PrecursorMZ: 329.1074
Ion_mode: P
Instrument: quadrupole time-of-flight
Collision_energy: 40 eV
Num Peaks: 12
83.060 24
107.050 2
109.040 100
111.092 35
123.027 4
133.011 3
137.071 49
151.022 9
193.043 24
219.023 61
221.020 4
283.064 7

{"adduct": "[M+H]+", "neutral_mass": "328.0994", "candidate_formulas": "C16H16N4O2S (+2.2 ppm), C18H14F2N2O2 (-6.7 ppm), C14H15F3N4S (+9.7 ppm); 73 CHNOPSFCl formulas within 10 ppm", "formula": "C16H16N4O2S", "smiles": "CCn1nc(C)cc1C(=O)Nc1nc(-c2cccc(O)c2)cs1", "name": "1-ethyl-N-[4-(3-hydroxyphenyl)-1,3-thiazol-2-yl]-3-methyl-1H-pyrazole-5-carboxamide"}
